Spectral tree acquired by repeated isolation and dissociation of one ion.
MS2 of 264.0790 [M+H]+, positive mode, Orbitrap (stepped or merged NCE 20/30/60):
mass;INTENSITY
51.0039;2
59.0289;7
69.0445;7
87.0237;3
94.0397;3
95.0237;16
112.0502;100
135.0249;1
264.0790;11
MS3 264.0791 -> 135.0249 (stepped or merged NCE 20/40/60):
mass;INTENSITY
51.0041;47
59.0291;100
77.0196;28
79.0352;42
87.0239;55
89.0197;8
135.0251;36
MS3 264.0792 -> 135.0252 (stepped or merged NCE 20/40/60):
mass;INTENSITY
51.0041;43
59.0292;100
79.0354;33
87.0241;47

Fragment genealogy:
C9H12F2N3O4+ -(C4H7N3O2)-> C5H5F2O2+
C9H12F2N3O4+ -(C4H7N3O2)-> C5H5F2O2+
1. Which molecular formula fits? C9H11F2N3O4
2. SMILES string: Nc1ccn(C2OC(CO)C(O)C2(F)F)c(=O)n1
3. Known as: gemcitabine
4. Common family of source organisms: Trichocomaceae
